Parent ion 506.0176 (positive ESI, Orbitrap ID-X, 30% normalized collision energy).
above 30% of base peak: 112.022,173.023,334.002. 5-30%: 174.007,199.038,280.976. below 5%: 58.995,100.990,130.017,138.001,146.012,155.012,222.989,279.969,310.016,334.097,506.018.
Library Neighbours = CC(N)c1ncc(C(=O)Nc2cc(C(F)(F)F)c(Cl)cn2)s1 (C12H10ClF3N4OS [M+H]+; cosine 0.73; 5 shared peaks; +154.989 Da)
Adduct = [M+H]+
Candidate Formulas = C17H12Cl2F3N7O2S (+0.2 ppm), C16H12ClF3N7O3PS (+0.5 ppm), C21H13Cl2N3O8 (+4.7 ppm); 262 CHNOPSFCl formulas within 5 ppm
Formula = C17H12Cl2F3N7O2S
Precursor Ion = C17H13Cl2F3N7O2S+
Class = Pyrimidines and pyrimidine derivatives
Groups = amide; pyridine; thiazole; pyrimidine; trifluoromethyl; aryl chloride
Smiles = FC(F)(F)c1cc(NC(=O)c2cnc(C(C)NC(=O)c3ncnc(N)c3Cl)s2)ncc1Cl
